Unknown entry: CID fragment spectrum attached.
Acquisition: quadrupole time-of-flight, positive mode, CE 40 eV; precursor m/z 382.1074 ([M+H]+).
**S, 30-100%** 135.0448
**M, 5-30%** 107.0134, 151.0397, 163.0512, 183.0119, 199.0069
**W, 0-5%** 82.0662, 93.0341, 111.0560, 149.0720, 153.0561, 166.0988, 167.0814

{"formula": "C16H19N3O6S", "smiles": "Cc1noc(C2CCC(CNS(=O)(=O)c3ccc4c(c3)OCCO4)O2)n1", "name": "N-{[(2R,5S)-5-(3-methyl-1,2,4-oxadiazol-5-yl)oxolan-2-yl]methyl}-2,3-dihydro-1,4-benzodioxine-6-sulfonamide"}
